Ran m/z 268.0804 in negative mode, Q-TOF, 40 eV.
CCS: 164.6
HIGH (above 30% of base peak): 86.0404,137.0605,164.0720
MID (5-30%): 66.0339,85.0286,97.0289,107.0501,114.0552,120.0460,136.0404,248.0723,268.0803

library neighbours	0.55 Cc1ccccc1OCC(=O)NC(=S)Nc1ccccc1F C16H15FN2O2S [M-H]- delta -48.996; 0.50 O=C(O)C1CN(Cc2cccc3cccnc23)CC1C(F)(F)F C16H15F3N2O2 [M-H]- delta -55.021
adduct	[M-H]-
candidate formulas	C10H14F3NO4 (+0.7 ppm), C10H17F2NO3S (-7.6 ppm), C8H11F4N5O (-8.5 ppm), C10H20ClNO3S (+9.0 ppm); 22 CHNOPSFCl formulas within 10 ppm
formula	C10H14F3NO4
fragments	164.0720 C9H10NO2-; 137.0605 C8H9O2-; 86.0404 C4H5FN-
name	5-[(4,4,4-trifluorobutyl)carbamoyl]oxolane-2-carboxylic acid
smiles	C1CC(C(=O)NCCCC(F)(F)F)OC1C(=O)O
